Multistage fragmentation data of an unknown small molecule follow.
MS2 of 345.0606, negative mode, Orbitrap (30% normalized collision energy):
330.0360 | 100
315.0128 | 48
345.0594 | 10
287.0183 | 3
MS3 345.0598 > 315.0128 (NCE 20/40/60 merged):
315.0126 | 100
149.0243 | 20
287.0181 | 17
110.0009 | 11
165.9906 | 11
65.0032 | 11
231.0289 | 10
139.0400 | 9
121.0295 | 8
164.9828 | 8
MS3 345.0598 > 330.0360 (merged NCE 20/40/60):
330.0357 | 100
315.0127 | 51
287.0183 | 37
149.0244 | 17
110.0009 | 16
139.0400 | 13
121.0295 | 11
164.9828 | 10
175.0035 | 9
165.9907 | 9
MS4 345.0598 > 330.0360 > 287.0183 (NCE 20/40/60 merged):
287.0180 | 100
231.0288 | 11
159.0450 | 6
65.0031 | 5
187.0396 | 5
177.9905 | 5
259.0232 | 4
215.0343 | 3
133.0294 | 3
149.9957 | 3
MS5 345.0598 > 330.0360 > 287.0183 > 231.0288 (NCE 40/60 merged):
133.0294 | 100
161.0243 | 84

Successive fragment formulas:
C17H13O8- -(C2H6)-> C15H7O8-
C17H13O8- -(CH3)-> C16H10O8- -(C2H3O)-> C14H7O7- -(C2O2)-> C12H7O5-
adduct	[M-H]-
formula	C17H14O8
np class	Shikimates and Phenylpropanoids > Flavonoids
smiles	COc1c(O)cc2oc(-c3ccc(O)c(O)c3)c(OC)c(=O)c2c1O
name	Axillarin
reported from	Artemisia annua, Iva hayesiana, Iva axillaris, among others
